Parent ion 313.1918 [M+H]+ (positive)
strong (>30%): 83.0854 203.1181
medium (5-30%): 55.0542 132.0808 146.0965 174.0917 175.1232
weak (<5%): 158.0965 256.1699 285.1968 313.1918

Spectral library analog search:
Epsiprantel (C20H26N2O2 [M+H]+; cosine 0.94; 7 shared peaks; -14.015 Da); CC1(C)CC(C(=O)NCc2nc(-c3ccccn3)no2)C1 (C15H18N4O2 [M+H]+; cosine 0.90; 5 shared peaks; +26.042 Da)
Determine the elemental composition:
C19H24N2O2
Major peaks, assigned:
203.1181 C12H15N2O+, 175.1232 C11H15N2+, 174.0917 C11H12NO+, 146.0965 C10H12N+, 132.0808 C9H10N+, 83.0854 C6H11+, 55.0542 C4H7+
How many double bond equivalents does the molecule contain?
9
Identify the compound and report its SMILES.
O=C(C1CCCCC1)N1CC(=O)N2CCc3ccccc3C2C1
Name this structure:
Praziquantel
Instrument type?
Orbitrap ID-X
Collision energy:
30% (normalized)
